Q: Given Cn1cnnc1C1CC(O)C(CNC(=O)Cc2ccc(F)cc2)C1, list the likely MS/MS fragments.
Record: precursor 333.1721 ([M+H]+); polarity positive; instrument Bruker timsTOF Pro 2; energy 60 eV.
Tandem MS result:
(109.045,100) C7H6F+;(162.104,64);(146.072,41) C8H8N3+;(147.080,41);(84.056,28) C3H6N3+;(79.055,21) C6H7+;(77.039,21) C6H5+;(83.029,12);(150.103,10) C8H12N3+;(134.072,9) C7H8N3+;(120.056,8) C6H6N3+;(110.072,8) C5H8N3+
CCS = 179.3
